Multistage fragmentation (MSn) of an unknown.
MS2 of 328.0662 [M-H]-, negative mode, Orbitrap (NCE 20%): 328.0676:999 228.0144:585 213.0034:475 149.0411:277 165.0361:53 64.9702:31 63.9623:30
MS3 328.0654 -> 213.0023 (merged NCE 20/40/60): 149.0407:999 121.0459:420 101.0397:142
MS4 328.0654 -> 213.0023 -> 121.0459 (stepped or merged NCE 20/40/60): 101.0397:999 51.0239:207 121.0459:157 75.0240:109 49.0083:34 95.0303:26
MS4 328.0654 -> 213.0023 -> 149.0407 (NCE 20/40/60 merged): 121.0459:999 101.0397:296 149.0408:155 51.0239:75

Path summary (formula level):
C14H15FNO5S- -(C5H9NO2)-> C9H6FO3S- -(CO3S)-> C8H6F-
C14H15FNO5S- -(C5H9NO2)-> C9H6FO3S- -(O2S)-> C9H6FO-
Elemental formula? C14H16FNO5S. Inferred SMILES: Cc1c(S(=O)(=O)NC(C(=O)O)C(C)C)oc2ccc(F)cc12.
